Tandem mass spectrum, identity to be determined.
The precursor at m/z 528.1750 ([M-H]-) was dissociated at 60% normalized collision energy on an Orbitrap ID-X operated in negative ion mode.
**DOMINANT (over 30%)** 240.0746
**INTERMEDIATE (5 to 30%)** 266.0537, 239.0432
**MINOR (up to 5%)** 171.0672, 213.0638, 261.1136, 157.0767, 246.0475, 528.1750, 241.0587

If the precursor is [M-H]-, then M = 528.1750 + 1.0073 = 529.1823 Da.
Formula: C28H22F3N7O, -2.9 ppm, RDBE 20 (one of 211 candidates at 5 ppm).
Here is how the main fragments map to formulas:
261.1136 C16H13N4-, loss of C12H8F3N3O
240.0746 C11H9F3N3-, loss of C17H12N4O
213.0638 C10H8F3N2-, loss of C18H13N5O
171.0672 C9H7N4-, loss of C19H14F3N3O
157.0767 C10H9N2-, loss of C18H12F3N5O
For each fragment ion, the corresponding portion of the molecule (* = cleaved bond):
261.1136 *c1ccc(C)c(Nc2nccc(-c3cccnc3)n2)c1
240.0746 *Nc1cc(-n2cnc(C)c2)cc(C(F)(F)F)c1
213.0638 *c1cc(-n2cnc(*)c2)cc(C(F)(F)F)c1
171.0672 *Nc1nccc(-c2cccnc2)n1
Ontology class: Benzene and substituted derivatives / Anilides
Matched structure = Nilotinib, C28H22F3N7O, Cc1cn(-c2cc(NC(=O)c3ccc(C)c(Nc4nccc(-c5cccnc5)n4)c3)cc(C(F)(F)F)c2)cn1
